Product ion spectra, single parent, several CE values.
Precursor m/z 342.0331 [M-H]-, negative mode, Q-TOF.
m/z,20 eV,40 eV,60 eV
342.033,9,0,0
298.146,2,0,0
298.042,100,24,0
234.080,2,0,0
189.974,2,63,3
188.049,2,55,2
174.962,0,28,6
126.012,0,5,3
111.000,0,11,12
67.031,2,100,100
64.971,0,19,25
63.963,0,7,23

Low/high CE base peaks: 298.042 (C12H13ClN3O2S-) / 67.031 (C3H3N2-).
Best-fit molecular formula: C13H14ClN3O4S. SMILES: c1c(Cl)cc(C(=O)O)cc1S(=O)(=O)NCCCn1cccn1.
